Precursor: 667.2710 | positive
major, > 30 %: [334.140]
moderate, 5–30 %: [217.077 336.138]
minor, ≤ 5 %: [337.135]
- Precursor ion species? [2M+H]+
- Deduce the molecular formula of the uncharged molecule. C17H20FN3OS
- Give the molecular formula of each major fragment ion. 217.077 C12H10FN2O+
- Equivalents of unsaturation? 9
- Write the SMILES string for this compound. Cc1cc(C)n(-c2ccc(C(=O)N3CCCSCC3)cc2F)n1
- What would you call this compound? 4-[4-(3,5-dimethyl-1H-pyrazol-1-yl)-3-fluorobenzoyl]-1,4-thiazepane
- Instrument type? Bruker timsTOF Pro 2
- CE: 60 eV
- Collision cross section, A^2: 252.4
